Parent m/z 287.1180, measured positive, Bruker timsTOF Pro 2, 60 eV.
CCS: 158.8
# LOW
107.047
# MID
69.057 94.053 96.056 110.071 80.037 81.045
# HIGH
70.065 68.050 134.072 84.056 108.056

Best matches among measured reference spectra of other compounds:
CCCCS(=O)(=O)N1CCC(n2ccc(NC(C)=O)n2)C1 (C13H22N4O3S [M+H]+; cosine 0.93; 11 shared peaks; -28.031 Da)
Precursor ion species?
[M+H]+
Formulas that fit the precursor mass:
C11H15F5N2O (+0.9 ppm), C11H18N4O3S (+2.7 ppm), C10H20ClFN2O4 (+4.1 ppm); 32 CHNOPSFCl formulas within 10 ppm
Which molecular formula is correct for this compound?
C11H18N4O3S
MS2 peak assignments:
134.072 C7H8N3+, 108.056 C5H6N3+, 84.056 C3H6N3+, 70.065 C4H8N+, 68.050 C4H6N+
Proposed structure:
CCS(=O)(=O)N1CCC(n2ccc(NC(C)=O)n2)C1
